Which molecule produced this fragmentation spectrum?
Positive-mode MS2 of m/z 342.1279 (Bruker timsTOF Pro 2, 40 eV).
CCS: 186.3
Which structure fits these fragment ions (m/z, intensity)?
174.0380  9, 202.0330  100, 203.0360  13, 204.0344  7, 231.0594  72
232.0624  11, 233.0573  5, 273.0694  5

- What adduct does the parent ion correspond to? [M+H]+
- Best-fit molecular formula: C18H19N3O2S
- Can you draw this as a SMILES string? Cc1nc(-c2cccs2)ccc1C(=O)N1CCC(=O)N2CCCC21
